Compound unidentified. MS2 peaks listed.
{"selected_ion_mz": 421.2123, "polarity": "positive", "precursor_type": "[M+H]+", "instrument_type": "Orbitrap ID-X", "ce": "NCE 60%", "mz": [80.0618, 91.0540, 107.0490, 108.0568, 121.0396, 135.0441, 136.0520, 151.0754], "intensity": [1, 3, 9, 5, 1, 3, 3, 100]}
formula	C25H28N2O4
smiles	COc1ccc(CN(C(=O)c2ccc(OCC(C)C)cc2)c2ccccn2)cc1OC
